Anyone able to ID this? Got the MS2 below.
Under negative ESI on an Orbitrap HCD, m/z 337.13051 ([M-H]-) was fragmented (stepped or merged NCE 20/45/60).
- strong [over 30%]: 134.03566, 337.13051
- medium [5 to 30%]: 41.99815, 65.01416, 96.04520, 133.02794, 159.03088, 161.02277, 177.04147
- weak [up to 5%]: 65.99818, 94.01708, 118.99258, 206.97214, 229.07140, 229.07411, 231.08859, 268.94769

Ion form [M-H]-; neutral M computed as 337.13051 + 1.0073 = 338.1378.
At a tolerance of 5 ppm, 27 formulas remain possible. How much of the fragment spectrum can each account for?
C18H18N4O3 -0.3 ppm, 93%
C12H19N8O2P +2.7 ppm, 94%
C15H19FN4O4 -3.7 ppm, 93%
Tied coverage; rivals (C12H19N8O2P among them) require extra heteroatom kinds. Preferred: C18H18N4O3, -0.3 ppm, RDBE 12.
Explained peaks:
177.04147 C7H5N4O2-, loss of C11H12O
159.03088 C7H3N4O-, loss of C11H14O2
134.03566 C6H4N3O-, loss of C12H13NO2
133.02794 C6H3N3O-, loss of C12H14NO2
96.04520 C5H6NO-, loss of C13H11N3O2
Substructures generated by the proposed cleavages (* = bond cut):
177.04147 *NC(=O)c1c[nH]n2c(=O)ccnc12
134.03566 *c1c[nH]n2c(=O)ccnc12
133.02794 *c1c[nH]n2c(=O)ccnc12
96.04520 *C(=O)NCC1(*)CC1
We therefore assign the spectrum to c1(C(O)C2(CNC(=O)c3c[nH]n4c(=O)ccnc34)CC2)ccccc1, a compound of formula C18H18N4O3.
